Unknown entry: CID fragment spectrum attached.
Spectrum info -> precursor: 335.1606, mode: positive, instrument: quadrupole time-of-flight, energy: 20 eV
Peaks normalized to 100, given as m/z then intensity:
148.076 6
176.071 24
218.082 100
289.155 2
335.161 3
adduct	[M+H]+
neutral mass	334.1529
precursor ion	C17H23N2O5+
fragments	218.082 C12H12NO3+, 176.071 C10H10NO2+, 148.076 C9H10NO+
formula	C17H22N2O5
rdbe	8
groups	carboxylic acid, amide, lactam, benzene ring
name	3-methyl-2-[3-(2-methyl-3-oxo-3,4-dihydro-2H-1,4-benzoxazin-4-yl)propanamido]butanoic acid
smiles	C(=O)(O)C(NC(=O)CCN1C(=O)C(C)Oc2ccccc21)C(C)C
